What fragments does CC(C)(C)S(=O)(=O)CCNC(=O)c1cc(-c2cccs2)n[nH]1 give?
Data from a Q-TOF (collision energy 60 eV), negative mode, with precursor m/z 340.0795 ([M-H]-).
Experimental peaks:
abundant (over 30%): 63.964 [O2S-] / 149.018 [C7H5N2S-]
less abundant (5 to 30%): 78.986 [CH3O2S-] / 82.998 / 121.013 / 174.011 [C8H4N3S-]
low abundance (up to 5%): 121.030 / 121.034 [C4H9O2S-]
Collision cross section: 184.3
